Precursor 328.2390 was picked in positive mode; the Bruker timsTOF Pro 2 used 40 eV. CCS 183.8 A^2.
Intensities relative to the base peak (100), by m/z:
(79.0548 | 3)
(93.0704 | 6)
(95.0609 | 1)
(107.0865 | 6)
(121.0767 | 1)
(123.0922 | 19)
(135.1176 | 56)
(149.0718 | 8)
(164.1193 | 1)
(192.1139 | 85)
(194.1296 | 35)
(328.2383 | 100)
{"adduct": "[M+H]+", "formula": "C20H29N3O", "smiles": "CCN(C(=O)c1c2c(nn1C)CCC2)C12CC3CC(CC(C3)C1)C2"}
